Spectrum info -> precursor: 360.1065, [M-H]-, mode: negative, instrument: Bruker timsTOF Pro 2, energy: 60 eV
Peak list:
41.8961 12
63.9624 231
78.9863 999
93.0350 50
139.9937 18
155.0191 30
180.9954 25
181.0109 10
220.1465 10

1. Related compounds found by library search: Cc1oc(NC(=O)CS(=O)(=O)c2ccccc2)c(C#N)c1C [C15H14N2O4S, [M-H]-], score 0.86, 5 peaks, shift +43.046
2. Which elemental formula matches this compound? C19H20FNO3S
3. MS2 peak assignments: 93.0350 C6H5O-, 78.9863 CH3O2S-, 63.9624 O2S-
4. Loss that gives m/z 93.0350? C13H14FNO2S
5. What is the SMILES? CS(=O)(=O)c1ccccc1C(=O)NC1CCC(c2cccc(F)c2)C1
